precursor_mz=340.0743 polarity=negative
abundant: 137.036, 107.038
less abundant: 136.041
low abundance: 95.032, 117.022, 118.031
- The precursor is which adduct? [M-H]-
- Possible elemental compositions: C17H12FN3O4 (+1.2 ppm), C17H15N3O3S (-5.4 ppm), C10H20F4NO3PS (-6.4 ppm), C12H18F2NO6P (-7.0 ppm); 87 CHNOPSFCl formulas within 10 ppm
- MolecularFormula: C17H12FN3O4
- Which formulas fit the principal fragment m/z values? 137.036 C6H5N2O2-, 95.032 C6H4F-
- What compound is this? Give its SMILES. O=C(Cc1coc(-c2ccc(F)cc2)n1)Nc1ccc([N+](=O)[O-])cc1
- Which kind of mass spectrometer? Bruker timsTOF Pro 2
- CE: 60 eV
- CCS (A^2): 182.8
